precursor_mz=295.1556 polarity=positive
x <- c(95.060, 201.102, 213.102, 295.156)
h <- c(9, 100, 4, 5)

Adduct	[M+H]+
Formula	C17H18N4O
Fragments	213.102 C13H13N2O+; 201.102 C12H13N2O+; 95.060 C5H7N2+
Rdbe	11
Class	N-alkylindoles
Smiles	Cc1[nH]cnc1CN1CCc2c(c3ccccc3n2C)C1=O
Name	alosetron
Instrument	Orbitrap ID-X
Collision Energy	20% (normalized)
